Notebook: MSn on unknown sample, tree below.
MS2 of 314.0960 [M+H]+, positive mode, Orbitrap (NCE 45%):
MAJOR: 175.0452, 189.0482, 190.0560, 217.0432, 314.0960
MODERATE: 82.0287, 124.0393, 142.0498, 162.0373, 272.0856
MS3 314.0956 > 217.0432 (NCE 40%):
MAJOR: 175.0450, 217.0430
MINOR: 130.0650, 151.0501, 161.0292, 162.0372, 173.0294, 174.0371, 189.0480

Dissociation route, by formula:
C16H16N3O2S+ -(C5H7NO)-> C11H9N2OS+
Q: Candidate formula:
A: C16H15N3O2S
Q: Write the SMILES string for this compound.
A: c1ccsc1-c1cc(CNC(=O)c2c(C)noc2C)ccn1
